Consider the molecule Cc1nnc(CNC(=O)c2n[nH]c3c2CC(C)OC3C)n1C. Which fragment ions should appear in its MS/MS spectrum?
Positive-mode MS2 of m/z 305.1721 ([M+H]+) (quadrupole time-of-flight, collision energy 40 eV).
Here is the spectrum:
30-100%:
98.073	110.072	127.099	135.056	179.082
